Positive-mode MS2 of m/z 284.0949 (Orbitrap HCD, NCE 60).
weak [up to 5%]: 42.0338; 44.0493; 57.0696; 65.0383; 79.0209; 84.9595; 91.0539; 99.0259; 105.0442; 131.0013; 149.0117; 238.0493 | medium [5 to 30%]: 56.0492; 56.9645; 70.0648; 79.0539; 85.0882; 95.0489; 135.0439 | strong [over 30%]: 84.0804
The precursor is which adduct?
[M+H]+
Monoisotopic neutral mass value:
283.0878
Which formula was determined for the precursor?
C13H18NO4S+
Main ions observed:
135.0439 C8H7O2+, 95.0489 C6H7O+, 84.0804 C5H10N+, 79.0539 C6H7+, 56.0492 C3H6N+
Give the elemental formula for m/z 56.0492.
C3H6N+
Going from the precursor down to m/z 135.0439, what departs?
C5H11NO2S
Diagnostic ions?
84.0804 = tetrahydropyridinium (piperidine type)
What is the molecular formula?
C13H17NO4S
Degree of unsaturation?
6
Q: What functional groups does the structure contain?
carboxylic acid, sulfonamide, benzene ring, piperidine
Structure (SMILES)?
Cc1ccc(S(=O)(=O)N2CCCCC2)cc1C(=O)O
Can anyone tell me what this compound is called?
2-methyl-5-(piperidin-1-ylsulfonyl)benzoic acid
